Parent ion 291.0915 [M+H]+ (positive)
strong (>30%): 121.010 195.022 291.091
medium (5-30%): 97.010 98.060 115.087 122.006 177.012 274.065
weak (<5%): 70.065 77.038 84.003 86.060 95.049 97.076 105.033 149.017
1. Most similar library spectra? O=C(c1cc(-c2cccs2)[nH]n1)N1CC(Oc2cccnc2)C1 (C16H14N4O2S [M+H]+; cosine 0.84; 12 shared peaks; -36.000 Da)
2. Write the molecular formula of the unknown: C13H14N4O2S
3. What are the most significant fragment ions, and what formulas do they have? 274.065 C13H12N3O2S+, 177.012 C8H5N2OS+, 115.087 C5H11N2O+, 98.060 C5H8NO+, 70.065 C4H8N+
4. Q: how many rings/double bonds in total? 9
5. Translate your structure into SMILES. c1ccsc1-c1cc(C(=O)N2CCC(C(N)=O)C2)n[nH]1
6. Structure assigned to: 1-[3-(thiophen-2-yl)-1H-pyrazole-5-carbonyl]pyrrolidine-3-carboxamide
7. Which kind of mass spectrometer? Orbitrap ID-X
8. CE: merged NCE 20/30/60
